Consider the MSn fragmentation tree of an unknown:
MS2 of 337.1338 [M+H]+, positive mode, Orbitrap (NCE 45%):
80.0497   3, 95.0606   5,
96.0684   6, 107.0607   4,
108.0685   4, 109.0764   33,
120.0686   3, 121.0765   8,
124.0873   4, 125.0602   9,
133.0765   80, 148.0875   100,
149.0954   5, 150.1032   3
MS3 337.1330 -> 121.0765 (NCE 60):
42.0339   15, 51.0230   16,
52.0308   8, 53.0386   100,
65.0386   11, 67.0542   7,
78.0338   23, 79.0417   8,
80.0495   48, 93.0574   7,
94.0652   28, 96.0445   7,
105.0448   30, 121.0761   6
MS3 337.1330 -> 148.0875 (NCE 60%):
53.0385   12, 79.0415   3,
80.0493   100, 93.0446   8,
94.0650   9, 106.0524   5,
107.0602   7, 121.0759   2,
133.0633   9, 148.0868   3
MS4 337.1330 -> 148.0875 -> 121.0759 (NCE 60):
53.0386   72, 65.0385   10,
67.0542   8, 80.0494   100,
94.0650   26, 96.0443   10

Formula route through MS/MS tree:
C15H21N4O3S+ -(C8H12N2O3S)-> C7H9N2+
C15H21N4O3S+ -(C7H11NO3S)-> C8H10N3+ -(CHN)-> C7H9N2+
{"formula": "C15H20N4O3S", "smiles": "COc1cccc(S(=O)(=O)N2CC(N)C(c3cn(C)cn3)C2)c1"}
